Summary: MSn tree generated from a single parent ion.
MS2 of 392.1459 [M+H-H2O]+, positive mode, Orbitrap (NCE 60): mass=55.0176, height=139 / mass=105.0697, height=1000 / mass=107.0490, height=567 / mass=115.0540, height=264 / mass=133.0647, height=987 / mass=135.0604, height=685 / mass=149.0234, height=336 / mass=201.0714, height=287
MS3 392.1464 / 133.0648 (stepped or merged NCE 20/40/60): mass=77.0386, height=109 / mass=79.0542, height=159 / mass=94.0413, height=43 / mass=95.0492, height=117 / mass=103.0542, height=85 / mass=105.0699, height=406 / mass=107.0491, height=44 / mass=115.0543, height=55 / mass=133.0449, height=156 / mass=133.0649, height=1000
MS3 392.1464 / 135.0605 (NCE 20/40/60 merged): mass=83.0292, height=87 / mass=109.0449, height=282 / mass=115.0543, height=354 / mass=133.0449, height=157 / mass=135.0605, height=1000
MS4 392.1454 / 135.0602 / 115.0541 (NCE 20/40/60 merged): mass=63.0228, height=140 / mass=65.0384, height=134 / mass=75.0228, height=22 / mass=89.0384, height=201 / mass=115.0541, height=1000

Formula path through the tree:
C24H20F2NO2+, minus C15H11F2NO gives C9H9O+
C24H20F2NO2+, minus C15H12FNO2 gives C9H8F+, minus FH gives C9H7+
Assigned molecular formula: C24H21F2NO3. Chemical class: Lactams / Beta lactams. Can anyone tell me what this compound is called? Ezetimibe. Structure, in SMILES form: O=C1C(CCC(O)c2ccc(F)cc2)C(c2ccc(O)cc2)N1c1ccc(F)cc1.
